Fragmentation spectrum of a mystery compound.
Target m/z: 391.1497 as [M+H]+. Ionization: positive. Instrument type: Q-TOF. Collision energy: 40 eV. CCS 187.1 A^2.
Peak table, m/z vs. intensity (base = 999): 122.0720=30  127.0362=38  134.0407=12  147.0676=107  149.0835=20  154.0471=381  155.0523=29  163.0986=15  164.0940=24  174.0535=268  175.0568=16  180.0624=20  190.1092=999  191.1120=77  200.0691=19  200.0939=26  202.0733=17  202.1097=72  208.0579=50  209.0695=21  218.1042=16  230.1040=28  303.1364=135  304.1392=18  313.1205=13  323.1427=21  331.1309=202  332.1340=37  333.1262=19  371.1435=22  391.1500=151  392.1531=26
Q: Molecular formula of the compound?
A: C18H17F3N6O
Q: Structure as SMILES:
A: Cc1nc(NC2CCN(c3ccccc3C(F)(F)F)C2=O)c2cnn(C)c2n1
